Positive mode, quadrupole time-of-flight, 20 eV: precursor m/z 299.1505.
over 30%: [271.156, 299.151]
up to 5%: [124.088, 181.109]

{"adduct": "[M+H-CH3OH]+", "formula": "C17H22N4O3", "fragments": "271.156 C15H19N4O+, 181.109 C8H13N4O+", "neutral_losses": "CO (carbon monoxide) to 271.156", "smiles": "c1cccc(C(OC)C(=O)N2CCOC(c3nc(CC)n[nH]3)C2)c1"}
